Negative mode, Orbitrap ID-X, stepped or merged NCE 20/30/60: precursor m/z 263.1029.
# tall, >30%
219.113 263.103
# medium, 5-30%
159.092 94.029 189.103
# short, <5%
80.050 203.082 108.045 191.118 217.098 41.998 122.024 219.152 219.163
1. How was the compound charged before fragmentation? [M-H]-
2. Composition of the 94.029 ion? C5H4NO-
3. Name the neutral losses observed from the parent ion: CO2 (carbon dioxide) to 219.113
4. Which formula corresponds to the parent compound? C13H16N2O4
5. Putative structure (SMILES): c1(OC)ccnc(C(=O)NC(CC2CC2)C(=O)O)c1
